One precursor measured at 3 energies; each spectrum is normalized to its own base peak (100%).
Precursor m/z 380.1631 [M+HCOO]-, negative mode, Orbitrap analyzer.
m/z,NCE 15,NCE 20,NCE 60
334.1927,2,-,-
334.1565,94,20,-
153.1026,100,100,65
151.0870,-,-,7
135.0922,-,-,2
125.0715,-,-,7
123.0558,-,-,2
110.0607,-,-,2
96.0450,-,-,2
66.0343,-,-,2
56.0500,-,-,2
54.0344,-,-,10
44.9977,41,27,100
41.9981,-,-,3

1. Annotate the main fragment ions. 334.1565 C17H21FN3O3-, 153.1026 C8H13N2O-
2. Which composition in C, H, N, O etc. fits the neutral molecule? C17H22FN3O3
3. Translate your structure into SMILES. Fc1cc(CNC(=O)N2CCCC2C(=O)NC2CC2)ccc1OC
